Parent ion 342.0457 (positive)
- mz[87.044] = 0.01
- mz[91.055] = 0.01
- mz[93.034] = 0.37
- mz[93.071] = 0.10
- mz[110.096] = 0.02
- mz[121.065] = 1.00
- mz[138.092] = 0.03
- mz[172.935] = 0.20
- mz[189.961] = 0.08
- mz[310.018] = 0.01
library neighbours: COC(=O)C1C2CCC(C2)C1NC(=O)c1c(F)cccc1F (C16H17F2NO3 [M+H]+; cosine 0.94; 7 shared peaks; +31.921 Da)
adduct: [M+H]+
formula: C13H16BrN3O3
smiles: COC(=O)C1C2CCC(C2)C1NC(=O)c1[nH]ncc1Br
instrument: Bruker timsTOF Pro 2
collision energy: 40 eV
ccs: 165.4
